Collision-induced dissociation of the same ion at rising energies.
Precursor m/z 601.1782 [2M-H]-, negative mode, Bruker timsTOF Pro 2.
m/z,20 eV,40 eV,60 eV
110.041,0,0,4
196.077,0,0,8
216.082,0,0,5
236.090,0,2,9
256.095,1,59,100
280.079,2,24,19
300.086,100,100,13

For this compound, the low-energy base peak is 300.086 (C14H13F3NO3-) and the high-energy base peak is 256.095 (C13H13F3NO-).
- Which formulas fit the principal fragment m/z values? 300.086 C14H13F3NO3-; 280.079 C14H12F2NO3-; 256.095 C13H13F3NO-
- Which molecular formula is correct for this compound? C14H14F3NO3
- Please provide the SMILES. FC1(F)CCC(C(=O)Nc2cc(C(=O)O)ccc2F)CC1
- Identity: 3-(4,4-difluorocyclohexaneamido)-4-fluorobenzoic acid
